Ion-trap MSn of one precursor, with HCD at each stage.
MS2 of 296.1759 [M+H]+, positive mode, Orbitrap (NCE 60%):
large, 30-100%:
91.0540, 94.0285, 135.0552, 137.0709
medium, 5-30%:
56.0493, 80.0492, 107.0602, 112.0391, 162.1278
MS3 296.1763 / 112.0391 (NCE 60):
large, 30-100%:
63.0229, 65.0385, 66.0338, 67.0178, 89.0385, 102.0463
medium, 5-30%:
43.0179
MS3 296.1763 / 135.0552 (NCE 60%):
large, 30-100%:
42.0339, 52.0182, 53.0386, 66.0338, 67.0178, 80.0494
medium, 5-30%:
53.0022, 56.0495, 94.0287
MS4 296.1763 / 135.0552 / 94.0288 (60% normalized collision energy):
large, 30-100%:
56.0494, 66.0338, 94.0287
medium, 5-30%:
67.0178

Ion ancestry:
C18H22N3O+, minus C11H15N gives C7H7N2O+, minus C2H3N gives C5H4NO+
Q: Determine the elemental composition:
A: C18H21N3O
Q: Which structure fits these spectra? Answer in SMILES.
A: Cc1ncc(C(=O)N2CCC(Cc3ccccc3)C2)c(C)n1
